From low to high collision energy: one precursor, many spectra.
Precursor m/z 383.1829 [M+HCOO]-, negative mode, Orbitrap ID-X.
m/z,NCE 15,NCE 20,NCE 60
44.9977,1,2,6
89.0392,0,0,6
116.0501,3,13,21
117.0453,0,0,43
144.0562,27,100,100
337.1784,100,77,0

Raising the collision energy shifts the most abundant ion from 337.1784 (C18H21N6O-) to 144.0562 (C8H6N3-).
1. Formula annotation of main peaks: 337.1784 C18H21N6O-; 144.0562 C8H6N3-; 117.0453 C7H5N2-
2. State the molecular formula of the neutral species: C18H22N6O
3. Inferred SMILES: CC(C)c1cc(C(=O)NCCn2cc(-c3ccccc3)nn2)n(C)n1
